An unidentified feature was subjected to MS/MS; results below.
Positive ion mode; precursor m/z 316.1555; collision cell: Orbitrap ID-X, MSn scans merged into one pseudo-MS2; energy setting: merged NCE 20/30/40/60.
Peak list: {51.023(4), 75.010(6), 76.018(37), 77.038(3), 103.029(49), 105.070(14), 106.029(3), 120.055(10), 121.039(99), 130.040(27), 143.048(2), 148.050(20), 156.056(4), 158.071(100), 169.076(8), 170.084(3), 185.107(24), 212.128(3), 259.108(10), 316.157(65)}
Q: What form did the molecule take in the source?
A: [M+H]+
Q: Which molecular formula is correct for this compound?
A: C19H17N5
Q: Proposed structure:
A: N#Cc1ccnc(N2CC(n3c(C4CC4)nc4ccccc43)C2)c1
